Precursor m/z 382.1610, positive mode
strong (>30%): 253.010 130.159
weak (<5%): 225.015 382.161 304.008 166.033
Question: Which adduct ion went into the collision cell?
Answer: [M+H]+
Question: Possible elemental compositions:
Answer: C13H19F4N7O2 (+0.2 ppm), C18H27N3O2S2 (-2.0 ppm), C18H21F6NO (+2.6 ppm); 43 CHNOPSFCl formulas within 5 ppm
Question: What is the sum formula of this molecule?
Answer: C18H27N3O2S2
Question: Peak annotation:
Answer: 253.010 C10H9N2O2S2+; 130.159 C8H20N+
Question: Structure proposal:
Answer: CCCCN(CCCC)C(=O)CSc1nc2sc(C)c(C)c2c(=O)[nH]1
Question: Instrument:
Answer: Orbitrap ID-X
Question: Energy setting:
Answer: NCE 20%
